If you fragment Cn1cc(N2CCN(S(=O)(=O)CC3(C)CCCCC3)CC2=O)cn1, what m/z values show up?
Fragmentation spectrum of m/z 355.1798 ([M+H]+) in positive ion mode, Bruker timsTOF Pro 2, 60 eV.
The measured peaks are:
{"msms": [[69.045,25],[81.046,38],[82.053,31],[83.061,139],[93.045,29],[95.061,42],[96.056,117],[96.069,24],[97.064,131],[108.057,128],[110.072,1000],[122.072,51],[123.068,22],[124.051,171],[124.088,58],[125.096,56],[137.083,100],[152.083,38],[179.094,90],[181.109,31]]}
Ion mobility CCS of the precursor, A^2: 193.3
